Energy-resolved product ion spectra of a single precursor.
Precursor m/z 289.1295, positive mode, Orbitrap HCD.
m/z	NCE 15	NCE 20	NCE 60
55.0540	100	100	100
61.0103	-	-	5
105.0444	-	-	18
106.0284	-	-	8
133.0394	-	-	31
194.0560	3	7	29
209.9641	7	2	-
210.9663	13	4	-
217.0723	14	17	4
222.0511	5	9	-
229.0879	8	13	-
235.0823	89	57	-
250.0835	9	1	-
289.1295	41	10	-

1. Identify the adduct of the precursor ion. [M+H]+
2. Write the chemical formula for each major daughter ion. 235.0823 C10H11N4O3+, 217.0723 C10H9N4O2+, 55.0540 C4H7+
3. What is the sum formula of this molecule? C14H16N4O3
4. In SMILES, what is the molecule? CN(CC1CC1)C(=O)c1ccc2c(=O)[nH]c(=O)n(C)c2n1
